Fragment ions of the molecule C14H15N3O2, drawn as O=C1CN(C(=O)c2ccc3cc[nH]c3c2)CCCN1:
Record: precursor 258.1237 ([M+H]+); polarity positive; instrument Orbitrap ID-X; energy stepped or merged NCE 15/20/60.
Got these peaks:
[89.0389,2] / [116.0500,11] / [134.0607,28] / [144.0442,100] / [144.0561,18]
[258.1238,8]
